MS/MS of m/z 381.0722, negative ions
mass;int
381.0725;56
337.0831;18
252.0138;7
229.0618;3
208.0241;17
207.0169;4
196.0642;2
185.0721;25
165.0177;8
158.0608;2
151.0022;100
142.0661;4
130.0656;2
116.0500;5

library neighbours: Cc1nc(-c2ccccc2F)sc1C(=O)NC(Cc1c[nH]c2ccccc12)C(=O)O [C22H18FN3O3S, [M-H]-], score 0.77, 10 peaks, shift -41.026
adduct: [M-H]-
formula: C20H15FN2O3S
fragments: 337.0831 C19H14FN2OS-, 252.0138 C11H7FNO3S-, 208.0241 C10H7FNOS-, 185.0721 C11H9N2O-, 151.0022 C8H4FS-, 142.0661 C10H8N-, 116.0500 C8H6N-
smiles: O=C(NC(Cc1c[nH]c2ccccc12)C(=O)O)c1cc2cc(F)ccc2s1
instrument: Bruker timsTOF Pro 2
collision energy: stepped 20/40/60 eV
ccs: 190.3
